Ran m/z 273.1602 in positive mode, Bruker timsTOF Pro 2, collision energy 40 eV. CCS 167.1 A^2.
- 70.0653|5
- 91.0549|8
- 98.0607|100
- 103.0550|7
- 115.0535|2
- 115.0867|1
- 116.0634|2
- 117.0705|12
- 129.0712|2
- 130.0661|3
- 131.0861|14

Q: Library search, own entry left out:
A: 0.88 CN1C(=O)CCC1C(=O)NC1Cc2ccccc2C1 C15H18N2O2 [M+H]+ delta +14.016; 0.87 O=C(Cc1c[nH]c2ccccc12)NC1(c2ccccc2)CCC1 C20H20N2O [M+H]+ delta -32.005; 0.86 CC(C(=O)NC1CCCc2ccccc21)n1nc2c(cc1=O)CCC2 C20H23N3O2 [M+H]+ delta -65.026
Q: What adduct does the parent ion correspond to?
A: [M+H]+
Q: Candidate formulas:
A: C9H20N8S (-0.9 ppm), C7H22FN6O2P (+1.2 ppm), C16H20N2O2 (+1.6 ppm), C9H17FN8O (+7.3 ppm); 13 CHNOPSFCl formulas within 10 ppm
Q: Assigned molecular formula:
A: C16H20N2O2
Q: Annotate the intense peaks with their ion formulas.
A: 131.0861 C10H11+, 117.0705 C9H9+, 103.0550 C8H7+, 98.0607 C5H8NO+, 91.0549 C7H7+
Q: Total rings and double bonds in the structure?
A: 8
Q: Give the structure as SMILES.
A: CN1CC(NC(=O)C2(c3ccccc3)CCC2)CC1=O
Q: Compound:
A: N-(1-methyl-5-oxopyrrolidin-3-yl)-1-phenylcyclobutane-1-carboxamide
